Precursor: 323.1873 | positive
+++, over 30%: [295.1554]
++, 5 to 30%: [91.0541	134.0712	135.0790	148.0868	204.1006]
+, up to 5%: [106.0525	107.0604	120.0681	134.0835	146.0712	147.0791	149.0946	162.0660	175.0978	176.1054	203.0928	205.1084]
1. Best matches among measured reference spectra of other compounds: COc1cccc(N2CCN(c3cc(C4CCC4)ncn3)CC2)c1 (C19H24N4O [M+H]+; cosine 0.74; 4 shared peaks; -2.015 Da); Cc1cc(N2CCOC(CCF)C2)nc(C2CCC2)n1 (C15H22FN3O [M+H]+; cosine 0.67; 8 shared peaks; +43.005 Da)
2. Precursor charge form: [M+H]+
3. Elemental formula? C19H22N4O
4. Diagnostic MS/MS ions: 91.0541 = benzyl/tropylium
5. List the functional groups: lactam, benzene ring, piperazine, pyrimidine
6. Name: 1-Benzyl-4-(6-cyclobutylpyrimidin-4-yl)piperazin-2-one
7. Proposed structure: O=C1CN(c2cc(C3CCC3)ncn2)CCN1Cc1ccccc1
8. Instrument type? Orbitrap ID-X
9. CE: 60% (normalized)
